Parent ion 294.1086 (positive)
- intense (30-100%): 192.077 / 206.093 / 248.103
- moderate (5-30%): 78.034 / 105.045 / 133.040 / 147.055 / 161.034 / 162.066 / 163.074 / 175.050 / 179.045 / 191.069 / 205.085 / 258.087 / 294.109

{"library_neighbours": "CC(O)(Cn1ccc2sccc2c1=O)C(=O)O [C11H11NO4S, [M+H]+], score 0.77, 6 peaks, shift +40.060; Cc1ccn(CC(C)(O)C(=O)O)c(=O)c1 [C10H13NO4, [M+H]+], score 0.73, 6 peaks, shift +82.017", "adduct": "[M+H]+", "formula": "C13H15N3O5", "neutral_losses": "CH2O2 (formic acid (or H2O + CO)) to 248.103", "rdbe": "8", "smiles": "Cc1cc(C(=O)NCC(C)(O)C(=O)O)c2c(C)noc2n1", "instrument": "Orbitrap ID-X, MSn scans merged into one pseudo-MS2", "collision_energy": "NCE 20/30/40/60 merged"}
